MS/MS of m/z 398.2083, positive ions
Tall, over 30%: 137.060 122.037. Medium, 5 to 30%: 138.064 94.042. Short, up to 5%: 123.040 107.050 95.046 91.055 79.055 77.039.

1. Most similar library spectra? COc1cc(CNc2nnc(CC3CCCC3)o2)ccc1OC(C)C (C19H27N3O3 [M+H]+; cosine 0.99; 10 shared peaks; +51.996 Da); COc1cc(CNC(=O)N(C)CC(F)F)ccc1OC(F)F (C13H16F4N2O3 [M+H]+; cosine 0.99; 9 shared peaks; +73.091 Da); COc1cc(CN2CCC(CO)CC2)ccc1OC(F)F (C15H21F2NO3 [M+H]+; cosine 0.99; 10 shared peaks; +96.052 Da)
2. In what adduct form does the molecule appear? [M+H]+
3. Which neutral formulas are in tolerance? C22H27N3O4 (+2.2 ppm), C15H29F6N3S (+6.0 ppm), C20H26F3N3O2 (+8.3 ppm); 72 CHNOPSFCl formulas within 10 ppm
4. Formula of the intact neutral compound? C22H27N3O4
5. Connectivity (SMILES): COc1cc(CNC(=O)c2ncoc2C2C3CNC2C3)ccc1OC1CCCC1
6. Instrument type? Bruker timsTOF Pro 2
7. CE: 60 eV
8. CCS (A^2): 193.2
